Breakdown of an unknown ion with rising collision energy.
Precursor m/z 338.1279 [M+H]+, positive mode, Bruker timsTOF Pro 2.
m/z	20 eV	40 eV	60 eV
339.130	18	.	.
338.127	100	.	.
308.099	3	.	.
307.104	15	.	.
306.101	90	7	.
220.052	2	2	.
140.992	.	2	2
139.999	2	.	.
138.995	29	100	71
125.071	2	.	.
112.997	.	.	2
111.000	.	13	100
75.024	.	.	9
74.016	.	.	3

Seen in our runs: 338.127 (C16H21ClN3O3+) tops the low-energy scan, 111.000 (C6H4Cl+) tops the high-energy scan.
{"formula": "C16H20ClN3O3", "smiles": "COCCN1C(=O)NC2CN(C(=O)c3ccc(Cl)cc3)CCC21"}
